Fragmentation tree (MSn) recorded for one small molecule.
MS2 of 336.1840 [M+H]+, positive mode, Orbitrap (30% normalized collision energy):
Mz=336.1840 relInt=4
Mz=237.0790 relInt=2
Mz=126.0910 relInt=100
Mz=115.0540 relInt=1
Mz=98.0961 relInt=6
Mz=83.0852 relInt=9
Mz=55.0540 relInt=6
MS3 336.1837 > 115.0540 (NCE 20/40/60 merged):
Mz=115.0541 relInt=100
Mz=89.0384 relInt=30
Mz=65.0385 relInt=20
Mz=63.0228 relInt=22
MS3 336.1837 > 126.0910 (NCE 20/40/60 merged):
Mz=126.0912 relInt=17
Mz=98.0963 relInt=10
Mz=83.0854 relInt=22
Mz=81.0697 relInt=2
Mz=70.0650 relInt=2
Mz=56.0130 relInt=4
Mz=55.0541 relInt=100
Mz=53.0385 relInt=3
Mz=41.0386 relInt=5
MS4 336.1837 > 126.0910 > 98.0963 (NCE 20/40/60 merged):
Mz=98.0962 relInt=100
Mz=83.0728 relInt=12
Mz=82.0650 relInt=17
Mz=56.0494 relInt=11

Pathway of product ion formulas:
C18H27ClN3O+ -(C9H20ClN3O)-> C9H7+
C18H27ClN3O+ -(C11H15ClN2)-> C7H12NO+ -(CO)-> C6H12N+
1. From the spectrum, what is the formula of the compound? C18H26ClN3O
2. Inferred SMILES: Cc1ccc(N2CCN(C(=O)N3CCCCCC3)CC2)cc1Cl
